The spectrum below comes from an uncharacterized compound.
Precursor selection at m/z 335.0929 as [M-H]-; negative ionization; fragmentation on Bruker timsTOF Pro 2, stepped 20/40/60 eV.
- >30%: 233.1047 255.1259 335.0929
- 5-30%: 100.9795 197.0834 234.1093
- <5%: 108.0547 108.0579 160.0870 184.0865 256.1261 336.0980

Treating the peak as [M-H]- leaves a neutral of 335.0929 + 1.0073 = 336.1002 Da.
Q: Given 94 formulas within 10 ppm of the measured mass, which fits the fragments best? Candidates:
C13H22ClN2O4P -1.2 ppm, 95%
C14H22Cl2N2O3 -1.7 ppm, 95%
C8H19F2N4O6P -2.5 ppm, 97%
C15H17ClN4O3 +3.7 ppm, 94%
C14H17N4O4P +4.3 ppm, 94%
Coverage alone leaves C15H17ClN4O3 and C8H19F2N4O6P tied. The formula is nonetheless C15H17ClN4O3 (+3.7 ppm, RDBE 9).
So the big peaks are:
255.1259 C14H15N4O-, loss of CHClO2
233.1047 C11H13N4O2-, loss of C4H3ClO
197.0834 C11H9N4-, loss of C4H7ClO3
100.9795 C4H2ClO-, loss of C11H14N4O2
Candidate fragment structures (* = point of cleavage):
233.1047 *C(=O)NC1CCOCC1Nc1ccnc(C)n1
100.9795 *c1ccoc1Cl
Assigned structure Cc1nccc(NC2COCCC2NC(=O)c2ccoc2Cl)n1; molecular formula C15H17ClN4O3.
